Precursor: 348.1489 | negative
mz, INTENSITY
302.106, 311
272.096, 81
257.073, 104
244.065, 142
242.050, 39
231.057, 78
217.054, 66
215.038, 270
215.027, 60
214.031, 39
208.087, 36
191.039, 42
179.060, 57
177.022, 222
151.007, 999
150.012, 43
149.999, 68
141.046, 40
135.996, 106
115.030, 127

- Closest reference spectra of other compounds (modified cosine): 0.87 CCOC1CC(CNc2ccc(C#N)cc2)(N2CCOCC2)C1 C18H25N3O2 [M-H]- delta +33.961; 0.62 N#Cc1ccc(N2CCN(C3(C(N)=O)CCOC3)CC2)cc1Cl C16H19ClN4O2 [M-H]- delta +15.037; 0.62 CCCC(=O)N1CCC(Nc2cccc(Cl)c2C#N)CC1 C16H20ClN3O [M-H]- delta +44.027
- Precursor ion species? [M-H]-
- Which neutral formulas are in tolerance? C11H24ClN9S (-0.6 ppm), C18H24ClN3O2 (+1.4 ppm), C19H19N5O2 (+6.6 ppm), C11H23N7O4S (+8.5 ppm); 52 CHNOPSFCl formulas within 10 ppm
- What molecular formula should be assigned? C18H24ClN3O2
- State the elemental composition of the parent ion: C18H23ClN3O2-
- Give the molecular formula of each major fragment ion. 302.106 C16H17ClN3O-, 215.038 C12H8ClN2-, 151.007 C7H4ClN2-
- SMILES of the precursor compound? CCOC1CC(CNc2ccc(C#N)c(Cl)c2)(N2CCOCC2)C1
- Compound: 2-chloro-4-({[3-ethoxy-1-(morpholin-4-yl)cyclobutyl]methyl}amino)benzonitrile
- Which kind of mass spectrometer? Bruker timsTOF Pro 2
- Collision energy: 40 eV
- Collision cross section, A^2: 193.5
